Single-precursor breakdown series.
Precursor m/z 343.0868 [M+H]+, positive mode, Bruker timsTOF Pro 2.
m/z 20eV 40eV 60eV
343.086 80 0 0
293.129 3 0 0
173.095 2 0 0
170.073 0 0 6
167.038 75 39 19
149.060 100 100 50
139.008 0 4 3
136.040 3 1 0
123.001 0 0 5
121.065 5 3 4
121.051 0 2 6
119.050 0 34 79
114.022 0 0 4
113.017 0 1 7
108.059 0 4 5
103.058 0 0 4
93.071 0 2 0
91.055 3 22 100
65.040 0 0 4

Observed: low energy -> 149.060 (C9H9O2+) base peak; high energy -> 91.055 (C7H7+) base peak.
1. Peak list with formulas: 167.038 C6H7N4S+; 149.060 C9H9O2+; 119.050 C8H7O+; 91.055 C7H7+
2. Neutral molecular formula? C16H14N4O3S
3. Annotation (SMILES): CC(C(=O)Nc1nc2n(c1C#N)CCS2)c1ccc2c(c1)OCO2
